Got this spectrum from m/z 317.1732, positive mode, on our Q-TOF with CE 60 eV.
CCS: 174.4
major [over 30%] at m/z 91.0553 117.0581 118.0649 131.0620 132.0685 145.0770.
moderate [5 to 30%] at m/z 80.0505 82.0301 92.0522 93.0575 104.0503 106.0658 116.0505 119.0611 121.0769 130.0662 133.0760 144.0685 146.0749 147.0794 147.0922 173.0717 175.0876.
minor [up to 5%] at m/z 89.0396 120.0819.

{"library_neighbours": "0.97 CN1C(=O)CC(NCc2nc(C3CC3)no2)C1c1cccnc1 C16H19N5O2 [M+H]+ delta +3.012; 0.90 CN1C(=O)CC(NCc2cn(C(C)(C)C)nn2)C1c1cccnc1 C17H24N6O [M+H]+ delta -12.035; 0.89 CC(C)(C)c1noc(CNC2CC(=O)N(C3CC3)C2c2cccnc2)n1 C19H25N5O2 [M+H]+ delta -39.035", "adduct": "[M+H]+", "candidate_formulas": "C12H21FN6O3 (0.0 ppm), C14H24F4O3 (-0.7 ppm), C13H25N4O3P (-1.6 ppm), C15H20N6O2 (+3.6 ppm), C20H22F2O (+6.5 ppm); 30 CHNOPSFCl formulas within 10 ppm", "formula": "C15H20N6O2", "fragments": "175.0876 C10H11N2O+; 145.0770 C9H9N2+; 132.0685 C8H8N2+; 131.0620 C8H7N2+; 130.0662 C9H8N+; 119.0611 C7H7N2+; 118.0649 C8H8N+; 117.0581 C8H7N+", "groups": "lactam, secondary amine, pyridine", "smiles": "CN(C)c1noc(CNC2CC(=O)N(C)C2c2cccnc2)n1"}
